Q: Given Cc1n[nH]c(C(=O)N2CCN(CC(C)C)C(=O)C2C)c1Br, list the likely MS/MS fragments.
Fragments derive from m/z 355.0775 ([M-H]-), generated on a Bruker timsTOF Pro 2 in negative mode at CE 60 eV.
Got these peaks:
# m/z,Relative intensity,Annotation
78.919,100.0,Br-
117.930,13.9,
143.945,22.3,C4H3BrN-
158.957,48.2,C4H4BrN2-
Collision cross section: 179.6
